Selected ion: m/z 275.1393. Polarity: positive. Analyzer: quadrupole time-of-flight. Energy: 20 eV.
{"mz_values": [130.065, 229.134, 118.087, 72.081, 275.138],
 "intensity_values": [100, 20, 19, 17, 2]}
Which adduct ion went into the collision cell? [M+H]+. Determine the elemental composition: C15H18N2O3. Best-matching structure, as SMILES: CC(C)C(NC(=O)Cc1c[nH]c2ccccc12)C(=O)O. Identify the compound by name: 2-[2-(1H-indol-3-yl)acetamido]-3-methylbutanoic acid.
